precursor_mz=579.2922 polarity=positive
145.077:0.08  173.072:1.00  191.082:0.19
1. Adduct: [2M+H]+
2. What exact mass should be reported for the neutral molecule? 289.1426
3. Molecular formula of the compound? C15H19N3O3
4. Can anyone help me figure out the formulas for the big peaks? 191.082 C10H11N2O2+, 173.072 C10H9N2O+, 145.077 C9H9N2+
5. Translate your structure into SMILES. Cc1nc2cc(C(=O)OCCC(=O)N(C)C)ccc2n1C
6. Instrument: Bruker timsTOF Pro 2
7. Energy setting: 60 eV
8. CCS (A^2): 219.1
